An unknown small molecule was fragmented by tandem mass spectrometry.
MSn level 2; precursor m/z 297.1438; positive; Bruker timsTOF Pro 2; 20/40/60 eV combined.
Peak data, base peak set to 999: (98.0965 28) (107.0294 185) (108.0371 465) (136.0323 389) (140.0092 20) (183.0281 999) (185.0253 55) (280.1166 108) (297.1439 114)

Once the [M+H]+ adduct is accounted for, M = 297.1438 - 1.0073 = 296.1365 Da.
Tolerance 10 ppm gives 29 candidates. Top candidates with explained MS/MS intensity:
C15H21FN2OS +2.2 ppm, 98%
C10H16F4N6 -2.5 ppm, 71%
C8H18F2N8S +7.4 ppm, 72%
Fragment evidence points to C15H21FN2OS; deviation +2.2 ppm, 6 rings plus double bonds.
The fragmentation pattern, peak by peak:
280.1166 C15H19FNOS+, loss of ammonia (H3N)
183.0281 C9H8FOS+, loss of C6H14N2
136.0323 C8H5FO+, loss of C7H17N2S
108.0371 C7H5F+, loss of C8H17N2OS
107.0294 C7H4F+, loss of C8H18N2OS
Fragment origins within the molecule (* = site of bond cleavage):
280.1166 *C1CCN(C(=O)c2ccc(F)c(CSC)c2)C(C)C1
183.0281 *C(=O)c1ccc(F)c(CSC)c1
136.0323 *Cc1cc(C(*)=O)ccc1F
108.0371 *Cc1cc(*)ccc1F
Our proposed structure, S(C)Cc1cc(C(=O)N2CCC(N)CC2C)ccc1F, matches the formula C15H21FN2OS.
